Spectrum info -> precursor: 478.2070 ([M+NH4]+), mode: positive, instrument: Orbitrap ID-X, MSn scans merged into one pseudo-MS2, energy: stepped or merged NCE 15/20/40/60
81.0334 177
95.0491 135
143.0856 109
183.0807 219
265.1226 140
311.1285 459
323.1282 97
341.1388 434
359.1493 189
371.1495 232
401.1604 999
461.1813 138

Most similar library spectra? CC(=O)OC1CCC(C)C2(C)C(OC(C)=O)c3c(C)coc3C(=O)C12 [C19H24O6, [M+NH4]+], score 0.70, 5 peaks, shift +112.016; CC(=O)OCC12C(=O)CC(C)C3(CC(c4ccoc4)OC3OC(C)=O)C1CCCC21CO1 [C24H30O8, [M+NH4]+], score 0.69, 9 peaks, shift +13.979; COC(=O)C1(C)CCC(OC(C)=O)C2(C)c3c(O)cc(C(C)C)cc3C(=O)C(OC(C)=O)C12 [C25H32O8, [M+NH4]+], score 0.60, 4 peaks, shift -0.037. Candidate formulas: C24H28O9 (-0.3 ppm), C23H23F3N4O3 (+2.1 ppm), C16H26F2N10S2 (-4.3 ppm); 131 CHNOPSFCl formulas within 5 ppm. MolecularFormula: C24H28O9. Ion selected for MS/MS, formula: C24H32NO9+. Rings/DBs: 11. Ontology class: Terpene lactones. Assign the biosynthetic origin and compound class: Terpenoids; Diterpenoids. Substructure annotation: ester, lactone, ketone, furan, epoxide. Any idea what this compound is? Teucryeminone. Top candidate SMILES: CC(=O)OCC12C(=O)CC(C)C3(CC(c4ccoc4)OC3=O)C1CCC(OC(C)=O)C21CO1. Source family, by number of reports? Lamiaceae.
